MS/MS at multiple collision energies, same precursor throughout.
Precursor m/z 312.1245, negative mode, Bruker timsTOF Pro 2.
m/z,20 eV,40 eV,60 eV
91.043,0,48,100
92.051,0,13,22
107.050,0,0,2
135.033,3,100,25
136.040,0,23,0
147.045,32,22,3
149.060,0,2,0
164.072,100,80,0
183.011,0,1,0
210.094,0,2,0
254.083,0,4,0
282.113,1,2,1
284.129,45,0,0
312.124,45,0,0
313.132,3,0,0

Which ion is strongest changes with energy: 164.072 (C9H10NO2-) at the low end, 91.043 (C6H5N-) at the high end.
Question: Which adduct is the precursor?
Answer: [M-H]-
Question: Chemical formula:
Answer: C18H19NO4
Question: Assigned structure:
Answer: CCOC(=O)c1ccc(N2C(=O)C3CC=C(C)CC3C2=O)cc1
Question: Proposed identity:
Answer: ethyl 4-(5-methyl-1,3-dioxo-2,3,3a,4,7,7a-hexahydro-1H-isoindol-2-yl)benzoate
